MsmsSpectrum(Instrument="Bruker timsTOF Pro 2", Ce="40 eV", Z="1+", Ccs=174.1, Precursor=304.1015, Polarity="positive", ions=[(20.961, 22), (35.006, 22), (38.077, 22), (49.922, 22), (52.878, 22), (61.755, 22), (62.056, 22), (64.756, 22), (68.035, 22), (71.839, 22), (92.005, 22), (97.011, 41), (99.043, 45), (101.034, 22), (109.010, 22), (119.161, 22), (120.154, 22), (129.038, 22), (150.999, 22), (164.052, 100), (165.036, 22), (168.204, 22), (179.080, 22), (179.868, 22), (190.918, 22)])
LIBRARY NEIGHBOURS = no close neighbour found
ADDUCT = [M+H]+
FORMULA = C13H18FNO4S
PRECURSOR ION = C13H19FNO4S+
FRAGMENTS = 92.005 C6HF+
SMILES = C1CCC1(CS(=O)(=O)Nc1ccc(F)cc1OC)OC
